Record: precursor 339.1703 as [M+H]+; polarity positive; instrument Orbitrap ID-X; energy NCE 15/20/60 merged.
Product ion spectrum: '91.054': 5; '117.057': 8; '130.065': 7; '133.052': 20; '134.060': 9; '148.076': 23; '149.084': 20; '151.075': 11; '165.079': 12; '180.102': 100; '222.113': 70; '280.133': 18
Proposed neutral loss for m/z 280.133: C2H5NO
Identify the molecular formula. C20H22N2O3
Unsaturation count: 11
Identify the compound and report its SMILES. c1ccc(C(CNC(C)=O)c2c[nH]c3ccccc23)c(OC)c1OC
